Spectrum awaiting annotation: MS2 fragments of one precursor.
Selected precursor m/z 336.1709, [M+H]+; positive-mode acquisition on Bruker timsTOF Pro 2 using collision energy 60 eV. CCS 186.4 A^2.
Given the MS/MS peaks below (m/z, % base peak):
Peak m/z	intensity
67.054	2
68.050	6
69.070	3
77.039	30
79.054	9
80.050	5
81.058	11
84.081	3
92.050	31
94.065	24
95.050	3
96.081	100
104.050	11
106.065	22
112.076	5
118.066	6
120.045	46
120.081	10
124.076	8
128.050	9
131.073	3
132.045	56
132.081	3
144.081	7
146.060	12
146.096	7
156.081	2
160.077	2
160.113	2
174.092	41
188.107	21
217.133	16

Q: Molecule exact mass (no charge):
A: 335.1634
Q: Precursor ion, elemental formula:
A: C20H22N3O2+
Q: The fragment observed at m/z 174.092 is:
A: C11H12NO+
Q: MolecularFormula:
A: C20H21N3O2
Q: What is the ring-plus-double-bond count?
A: 12
Q: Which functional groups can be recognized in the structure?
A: amide, tertiary amine, benzene ring, piperidine
Q: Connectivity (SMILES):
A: O=C(Nc1ccccc1)C1CCN(Cc2nc3ccccc3o2)CC1
Q: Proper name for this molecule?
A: 1-[(1,3-benzoxazol-2-yl)methyl]-N-phenylpiperidine-4-carboxamide
